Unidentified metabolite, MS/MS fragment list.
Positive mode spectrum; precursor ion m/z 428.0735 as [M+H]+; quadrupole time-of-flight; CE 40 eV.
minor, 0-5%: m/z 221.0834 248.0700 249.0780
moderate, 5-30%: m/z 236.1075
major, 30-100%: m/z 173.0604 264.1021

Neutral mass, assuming [M+H]+: 428.0735 - 1.0073 = 427.0662 Da.
Taking C20H17N3O4S2 from the 261 candidates at 10 ppm (+0.4 ppm error, RDBE 14).
Sub-formulas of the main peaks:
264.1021 C17H14NO2+, loss of C3H4N2O2S2
236.1075 C16H14NO+, loss of C4H4N2O3S2
173.0604 C11H9O2+, loss of C9H9N3O2S2
Fragment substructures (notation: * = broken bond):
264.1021 *c1ccc(NC(=O)c2oc3ccc(C)cc3c2C)cc1
173.0604 *C(=O)c1oc2ccc(C)cc2c1C
Identified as Cc1ccc2oc(C(=O)Nc3ccc(S(=O)(=O)Nc4nccs4)cc3)c(C)c2c1 (molecular formula C20H17N3O4S2).
